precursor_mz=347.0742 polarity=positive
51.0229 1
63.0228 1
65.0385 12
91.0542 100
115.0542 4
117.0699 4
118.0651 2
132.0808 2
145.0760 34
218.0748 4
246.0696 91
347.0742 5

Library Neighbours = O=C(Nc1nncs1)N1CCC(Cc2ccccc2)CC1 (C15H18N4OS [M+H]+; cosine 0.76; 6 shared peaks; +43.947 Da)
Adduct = [M+H]+
Candidate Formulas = C14H14N6OS2 (-0.4 ppm), C13H16ClFN4O2S (+0.8 ppm), C12H14F4O7 (-1.9 ppm), C12H18Cl2F2N2O3 (+1.9 ppm), C15H15N4O2PS (+4.6 ppm); 58 CHNOPSFCl formulas within 5 ppm
Formula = C14H14N6OS2
Fragments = 246.0696 C12H12N3OS+; 218.0748 C11H12N3S+; 91.0542 C7H7+
Diagnostic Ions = 91.0542 = benzyl/tropylium
Smiles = Cn1c(Cc2ccccc2)nnc1SCC(=O)Nc1nncs1
Instrument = Orbitrap ID-X, MSn scans merged into one pseudo-MS2
Collision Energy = NCE 15/20/40/60 merged
